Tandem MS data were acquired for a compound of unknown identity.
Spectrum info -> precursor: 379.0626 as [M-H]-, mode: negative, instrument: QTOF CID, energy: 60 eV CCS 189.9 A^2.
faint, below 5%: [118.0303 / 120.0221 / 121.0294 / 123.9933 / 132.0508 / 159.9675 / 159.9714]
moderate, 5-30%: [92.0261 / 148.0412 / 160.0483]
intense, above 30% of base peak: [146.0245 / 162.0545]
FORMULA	C18H18Cl2N2O3
GROUPS	amide, benzene ring, aryl chloride
NAME	N-(2,6-dichlorophenyl)-2-[1-(4-ethoxyphenyl)-N-methylformamido]acetamide
SMILES	CCOc1ccc(C(=O)N(C)CC(=O)Nc2c(Cl)cccc2Cl)cc1
